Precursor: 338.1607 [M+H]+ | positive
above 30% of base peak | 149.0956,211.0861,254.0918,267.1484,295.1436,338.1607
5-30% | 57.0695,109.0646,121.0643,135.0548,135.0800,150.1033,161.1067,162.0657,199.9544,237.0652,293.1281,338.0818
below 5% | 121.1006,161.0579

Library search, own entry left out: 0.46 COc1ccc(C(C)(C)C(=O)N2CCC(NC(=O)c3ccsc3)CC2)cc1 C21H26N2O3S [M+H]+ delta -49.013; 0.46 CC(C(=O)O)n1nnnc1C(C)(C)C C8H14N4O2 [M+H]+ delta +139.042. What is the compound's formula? C18H19N5O2. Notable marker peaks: 57.0695 = butyl cation. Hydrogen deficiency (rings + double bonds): 12. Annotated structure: CC(C)(C)c1ccc(Oc2nnnn2-c2ccc(C(N)=O)cc2)cc1. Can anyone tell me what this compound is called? 4-[5-(4-tert-butylphenoxy)-1H-tetraazol-1-yl]benzamide. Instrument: Orbitrap ID-X. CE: 20% (normalized).
